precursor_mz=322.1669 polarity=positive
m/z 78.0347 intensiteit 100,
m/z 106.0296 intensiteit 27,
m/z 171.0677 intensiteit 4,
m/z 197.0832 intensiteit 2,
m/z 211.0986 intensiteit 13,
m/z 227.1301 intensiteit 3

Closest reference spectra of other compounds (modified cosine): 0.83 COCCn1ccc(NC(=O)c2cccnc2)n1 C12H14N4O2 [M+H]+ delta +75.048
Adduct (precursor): [M+H]+
Exact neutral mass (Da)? 321.1590
What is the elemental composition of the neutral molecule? C18H19N5O
Structure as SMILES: CC(C)(C)c1cc(NC(=O)c2cccnc2)n(-c2ccccn2)n1
Which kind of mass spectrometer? Bruker timsTOF Pro 2
CE: 60 eV
CCS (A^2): 181.9
